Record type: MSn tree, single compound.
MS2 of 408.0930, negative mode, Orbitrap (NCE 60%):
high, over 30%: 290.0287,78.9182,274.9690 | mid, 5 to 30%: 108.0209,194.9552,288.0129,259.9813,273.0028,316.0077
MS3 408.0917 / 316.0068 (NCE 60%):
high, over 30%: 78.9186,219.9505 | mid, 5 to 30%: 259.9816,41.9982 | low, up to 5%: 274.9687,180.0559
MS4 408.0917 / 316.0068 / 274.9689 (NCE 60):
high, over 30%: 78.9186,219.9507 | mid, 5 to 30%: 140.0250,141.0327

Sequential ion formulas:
C18H23BrN3O3-, minus C4H12O2 gives C14H11BrN3O-, minus C3H5 gives C11H6BrN3O-
Q: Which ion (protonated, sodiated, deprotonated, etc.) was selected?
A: [M-H]-
Q: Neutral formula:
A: C18H24BrN3O3
Q: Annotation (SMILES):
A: c1(Br)ccc(NC(=O)C2C3CCC(C3)N2C(=O)OC(C)(C)C)c(N)c1
